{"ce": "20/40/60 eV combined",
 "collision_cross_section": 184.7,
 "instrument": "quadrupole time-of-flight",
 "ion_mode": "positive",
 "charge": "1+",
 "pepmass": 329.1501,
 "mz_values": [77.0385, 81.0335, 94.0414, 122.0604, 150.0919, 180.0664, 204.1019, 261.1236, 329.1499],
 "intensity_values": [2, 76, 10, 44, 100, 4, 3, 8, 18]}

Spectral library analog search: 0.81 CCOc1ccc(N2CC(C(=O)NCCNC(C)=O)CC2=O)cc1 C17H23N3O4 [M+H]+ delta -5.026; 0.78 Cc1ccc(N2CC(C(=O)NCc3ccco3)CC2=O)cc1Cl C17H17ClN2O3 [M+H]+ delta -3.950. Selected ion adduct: [M+H]+. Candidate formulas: C13H23F3N2O2S (-1.2 ppm), C18H20N2O4 (+1.6 ppm), C16H25O5P (-3.5 ppm), C13H21ClN6O2 (+4.2 ppm); 49 CHNOPSFCl formulas within 10 ppm. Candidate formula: C18H20N2O4. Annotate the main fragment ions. 261.1236 C14H17N2O3+; 180.0664 C9H10NO3+; 150.0919 C9H12NO+; 122.0604 C7H8NO+; 94.0414 C6H6O+; 81.0335 C5H5O+. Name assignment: 1-(4-ethoxyphenyl)-N-[(furan-2-yl)methyl]-5-oxopyrrolidine-3-carboxamide. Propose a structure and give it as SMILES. CCOc1ccc(N2CC(C(=O)NCc3ccco3)CC2=O)cc1.
